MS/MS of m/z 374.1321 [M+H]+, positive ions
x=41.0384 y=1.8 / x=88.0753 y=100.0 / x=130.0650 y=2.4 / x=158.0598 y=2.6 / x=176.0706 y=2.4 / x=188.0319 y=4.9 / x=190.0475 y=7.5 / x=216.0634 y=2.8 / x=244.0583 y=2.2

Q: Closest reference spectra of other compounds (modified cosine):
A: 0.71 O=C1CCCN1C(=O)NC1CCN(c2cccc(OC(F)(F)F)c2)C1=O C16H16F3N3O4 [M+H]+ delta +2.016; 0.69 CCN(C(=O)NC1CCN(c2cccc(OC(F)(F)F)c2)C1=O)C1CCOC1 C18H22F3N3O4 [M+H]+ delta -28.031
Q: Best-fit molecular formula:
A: C16H18F3N3O4
Q: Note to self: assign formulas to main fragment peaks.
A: 190.0475 C8H7F3NO+; 188.0319 C8H5F3NO+; 88.0753 C4H10NO+
Q: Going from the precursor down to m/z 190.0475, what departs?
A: C8H12N2O3
Q: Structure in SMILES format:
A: c1ccc(N2CCC(NC(=O)N3CCCCO3)C2=O)cc1OC(F)(F)F
Q: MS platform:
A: Orbitrap ID-X
Q: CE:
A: NCE 60
